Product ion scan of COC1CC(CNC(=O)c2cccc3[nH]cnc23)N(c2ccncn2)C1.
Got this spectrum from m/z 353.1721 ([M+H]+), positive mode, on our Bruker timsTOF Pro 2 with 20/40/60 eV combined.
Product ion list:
mz	82.0654	90.0343	117.0455	120.0565	145.0408	152.0824	160.0876	192.1138	209.1403	321.1472	353.1726
intensity	3	5	31	15	82	5	20	37	7	2	100
ion	C5H8N+	-	C7H5N2+	C6H6N3+	C8H5N2O+	C7H10N3O+	C9H10N3+	C10H14N3O+	C10H17N4O+	C17H17N6O+	C18H21N6O2+
CCS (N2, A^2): 183.6
